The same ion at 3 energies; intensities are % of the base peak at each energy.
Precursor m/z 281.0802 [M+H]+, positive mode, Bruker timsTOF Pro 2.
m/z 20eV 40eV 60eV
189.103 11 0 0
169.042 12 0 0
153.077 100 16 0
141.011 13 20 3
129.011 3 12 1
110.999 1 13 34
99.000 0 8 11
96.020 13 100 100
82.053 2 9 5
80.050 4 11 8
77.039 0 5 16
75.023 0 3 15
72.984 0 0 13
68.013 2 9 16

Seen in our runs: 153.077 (C6H9N4O+) tops the low-energy scan, 96.020 (C3H2N3O+) tops the high-energy scan.
Assign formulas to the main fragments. 169.042 C9H10ClO+; 153.077 C6H9N4O+; 141.011 C7H6ClO+; 129.011 C6H6ClO+; 110.999 C6H4Cl+; 99.000 C5H4Cl+; 96.020 C3H2N3O+; 77.039 C6H5+. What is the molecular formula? C12H13ClN4O2. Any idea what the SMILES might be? CC(CNC(=O)c1c[nH]nn1)Oc1ccc(Cl)cc1.
